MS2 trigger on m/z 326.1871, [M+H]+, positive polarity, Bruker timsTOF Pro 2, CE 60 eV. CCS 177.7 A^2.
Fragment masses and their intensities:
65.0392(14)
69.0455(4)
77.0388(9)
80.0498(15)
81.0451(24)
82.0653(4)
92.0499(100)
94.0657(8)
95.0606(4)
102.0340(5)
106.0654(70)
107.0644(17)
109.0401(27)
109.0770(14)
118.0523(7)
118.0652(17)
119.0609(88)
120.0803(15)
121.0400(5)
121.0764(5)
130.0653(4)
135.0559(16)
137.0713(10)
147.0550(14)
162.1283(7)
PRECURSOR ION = C19H24N3O2+
FRAGMENTS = 135.0559 C7H7N2O+, 120.0803 C8H10N+, 119.0609 C7H7N2+, 118.0652 C8H8N+, 109.0401 C5H5N2O+, 106.0654 C7H8N+, 92.0499 C6H6N+, 81.0451 C4H5N2+
FORMULA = C19H23N3O2
RDBE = 10
GROUPS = amide; benzene ring; pyrazole
SMILES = CC(C)C1CN(C(=O)c2c[nH]nc2C2CCOC2)c2ccccc21
